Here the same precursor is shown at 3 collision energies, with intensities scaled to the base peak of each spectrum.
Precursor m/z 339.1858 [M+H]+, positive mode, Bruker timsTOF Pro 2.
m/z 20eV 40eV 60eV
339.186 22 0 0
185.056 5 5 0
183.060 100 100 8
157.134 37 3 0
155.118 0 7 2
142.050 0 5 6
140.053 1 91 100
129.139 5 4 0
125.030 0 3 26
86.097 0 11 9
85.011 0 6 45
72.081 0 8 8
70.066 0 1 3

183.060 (C8H11N2OS+) is most intense at low collision energy but is overtaken by 140.053 (C7H10NS+) at high collision energy.
{"fragments": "183.060 C8H11N2OS+, 157.134 C8H17N2O+, 140.053 C7H10NS+, 125.030 C6H7NS+, 86.097 C5H12N+", "formula": "C16H26N4O2S", "smiles": "CCCN1CCCN(C(=O)NCCc2csc(CC)n2)CC1=O"}
